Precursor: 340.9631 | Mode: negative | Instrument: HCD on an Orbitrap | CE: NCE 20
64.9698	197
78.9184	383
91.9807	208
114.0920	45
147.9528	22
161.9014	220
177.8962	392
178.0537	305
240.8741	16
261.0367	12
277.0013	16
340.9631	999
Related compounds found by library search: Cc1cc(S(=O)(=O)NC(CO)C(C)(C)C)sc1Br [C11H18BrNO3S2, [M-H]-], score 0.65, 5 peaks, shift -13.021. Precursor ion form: [M-H]-. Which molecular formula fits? C9H15BrN2O3S2. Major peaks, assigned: 178.0537 C6H12NO3S-; 161.9014 C3HBrNS-; 78.9184 Br-. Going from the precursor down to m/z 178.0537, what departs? C3H2BrNS. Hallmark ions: 78.9184 = bromide. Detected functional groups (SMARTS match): alcohol; sulfonamide; aryl bromide. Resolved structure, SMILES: CC(C)CC(O)CNS(=O)(=O)c1sncc1Br.
